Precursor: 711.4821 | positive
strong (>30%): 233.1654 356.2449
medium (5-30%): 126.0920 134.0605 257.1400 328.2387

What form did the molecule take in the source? [2M+H]+. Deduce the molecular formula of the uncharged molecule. C20H29N5O. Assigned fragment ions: 356.2449 C20H30N5O+; 257.1400 C14H17N4O+; 233.1654 C14H21N2O+. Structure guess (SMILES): N(Cc1cn(C(C)C)nn1)c1ccc(C(=O)N2CCC(C)CC2)cc1C. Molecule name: 2-methyl-4-(4-methylpiperidine-1-carbonyl)-N-{[1-(propan-2-yl)-1H-1,2,3-triazol-4-yl]methyl}aniline. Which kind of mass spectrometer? Bruker timsTOF Pro 2. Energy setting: 20/40/60 eV combined. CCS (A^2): 268.5.
